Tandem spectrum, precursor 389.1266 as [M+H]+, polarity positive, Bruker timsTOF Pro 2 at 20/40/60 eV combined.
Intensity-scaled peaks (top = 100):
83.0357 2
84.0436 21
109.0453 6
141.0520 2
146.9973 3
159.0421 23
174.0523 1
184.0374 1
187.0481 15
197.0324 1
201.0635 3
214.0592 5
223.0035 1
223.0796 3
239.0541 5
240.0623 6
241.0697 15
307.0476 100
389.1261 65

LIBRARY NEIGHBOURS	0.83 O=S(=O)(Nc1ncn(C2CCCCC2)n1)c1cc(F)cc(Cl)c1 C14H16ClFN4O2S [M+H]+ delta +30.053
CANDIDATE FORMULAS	C19H13FN8O (-0.8 ppm), C16H19F3N4O2S (+3.2 ppm), C14H22ClN6O3P (+3.5 ppm), C19H24ClF2O2P (+5.9 ppm), C16H17ClN8O2 (+7.8 ppm); 153 CHNOPSFCl formulas within 10 ppm
FORMULA	C16H19F3N4O2S
FRAGMENTS	307.0476 C10H10F3N4O2S+; 159.0421 C8H6F3+
GROUPS	sulfonamide; benzene ring; trifluoromethyl
SMILES	O=S(=O)(Nc1ncn(C2CCCCC2)n1)c1ccc(C(F)(F)F)cc1C
